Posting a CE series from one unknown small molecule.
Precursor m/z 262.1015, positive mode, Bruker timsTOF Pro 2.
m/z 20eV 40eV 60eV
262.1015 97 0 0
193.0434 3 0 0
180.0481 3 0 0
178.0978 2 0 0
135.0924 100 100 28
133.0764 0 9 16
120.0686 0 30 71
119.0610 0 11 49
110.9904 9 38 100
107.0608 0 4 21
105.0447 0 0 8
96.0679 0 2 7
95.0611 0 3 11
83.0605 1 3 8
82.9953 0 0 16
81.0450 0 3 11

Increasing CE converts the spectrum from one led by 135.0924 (C8H11N2+) to one led by 110.9904 (C5H3OS+).
ADDUCT: [M+H]+
FORMULA: C13H15N3OS
SMILES: Cn1ccnc1C1CCCN1C(=O)c1cccs1
NAME: 1-methyl-2-[1-(thiophene-2-carbonyl)pyrrolidin-2-yl]-1H-imidazole
